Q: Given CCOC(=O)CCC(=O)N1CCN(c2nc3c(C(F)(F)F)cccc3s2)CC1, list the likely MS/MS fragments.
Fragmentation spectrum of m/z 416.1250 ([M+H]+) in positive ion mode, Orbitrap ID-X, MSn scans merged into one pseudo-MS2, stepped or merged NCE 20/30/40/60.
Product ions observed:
> 44.0495=10
> 45.0335=7
> 55.0178=22
> 73.0283=28
> 98.0599=9
> 101.0231=50
> 126.0548=13
> 129.0544=29
> 245.0355=8
> 268.0715=14
> 271.0511=18
> 288.0779=10
> 322.0819=21
> 342.0880=24
> 370.0828=100
> 416.1247=60
